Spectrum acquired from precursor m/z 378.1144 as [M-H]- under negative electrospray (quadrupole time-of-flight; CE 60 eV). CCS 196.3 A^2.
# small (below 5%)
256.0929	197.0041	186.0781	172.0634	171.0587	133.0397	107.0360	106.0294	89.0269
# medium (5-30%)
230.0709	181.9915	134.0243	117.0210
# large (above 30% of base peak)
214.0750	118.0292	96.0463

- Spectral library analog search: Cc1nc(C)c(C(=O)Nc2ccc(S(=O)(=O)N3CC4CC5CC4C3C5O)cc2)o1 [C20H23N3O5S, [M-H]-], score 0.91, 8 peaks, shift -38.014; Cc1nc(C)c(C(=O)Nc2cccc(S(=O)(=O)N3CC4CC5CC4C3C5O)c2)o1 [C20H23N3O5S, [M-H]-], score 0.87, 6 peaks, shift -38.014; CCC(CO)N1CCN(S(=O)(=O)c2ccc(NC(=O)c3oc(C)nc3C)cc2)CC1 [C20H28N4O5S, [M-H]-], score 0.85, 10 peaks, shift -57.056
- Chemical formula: C17H21N3O5S
- State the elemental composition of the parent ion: C17H20N3O5S-
- Fragment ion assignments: 197.0041 C7H5N2O3S-; 181.9915 C7H4NO3S-; 118.0292 C7H4NO-; 106.0294 C6H4NO-; 96.0463 C5H6NO-
- Does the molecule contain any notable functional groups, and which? amide, alcohol, sulfonamide, benzene ring, piperidine
- Top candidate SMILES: o1c(C)nc(C)c1C(=O)Nc1ccc(S(=O)(=O)N2CCCC(O)C2)cc1
